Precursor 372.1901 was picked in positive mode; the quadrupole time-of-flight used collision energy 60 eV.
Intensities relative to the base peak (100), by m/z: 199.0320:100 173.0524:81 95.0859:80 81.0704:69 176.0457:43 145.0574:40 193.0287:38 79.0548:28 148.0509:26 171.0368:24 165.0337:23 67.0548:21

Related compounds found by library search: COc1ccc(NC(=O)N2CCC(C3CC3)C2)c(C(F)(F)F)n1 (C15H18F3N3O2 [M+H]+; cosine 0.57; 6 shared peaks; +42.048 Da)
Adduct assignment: [M+H]+
Exact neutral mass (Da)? 371.1821
Candidate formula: C18H24F3N3O2
Major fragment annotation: 199.0320 C8H5F2N2O2+, 173.0524 C7H7F2N2O+, 95.0859 C7H11+
SMILES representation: COc1ccc(NC(=O)N2CCCC2C2CCCCC2)c(C(F)(F)F)n1
Annotated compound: 2-cyclohexyl-N-[6-methoxy-2-(trifluoromethyl)pyridin-3-yl]pyrrolidine-1-carboxamide
